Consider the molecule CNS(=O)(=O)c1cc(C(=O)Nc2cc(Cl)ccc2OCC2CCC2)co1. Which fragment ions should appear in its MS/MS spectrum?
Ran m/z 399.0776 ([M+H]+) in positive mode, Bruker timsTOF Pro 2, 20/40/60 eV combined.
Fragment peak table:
83.014/9,95.013/3,188.002/100,331.015/42
CCS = 280.5
